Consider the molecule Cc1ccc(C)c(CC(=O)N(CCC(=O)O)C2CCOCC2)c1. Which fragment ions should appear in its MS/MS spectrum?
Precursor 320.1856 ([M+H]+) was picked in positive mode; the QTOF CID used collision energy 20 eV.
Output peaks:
174.1129; 100 [C8H16NO3+] / 119.0861; 37 [C9H11+] / 114.0920; 15 [C6H12NO+] / 320.1866; 12 [C18H26NO4+] / 302.1763; 10 [C18H24NO3+] / 236.1286; 8 [C13H18NO3+] / 218.1182; 7 [C13H16NO2+] / 156.1023; 6 [C8H14NO2+] / 90.0557; 5 [C3H8NO2+] / 102.0556; 2 [C4H8NO2+]
CCS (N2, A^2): 175.1
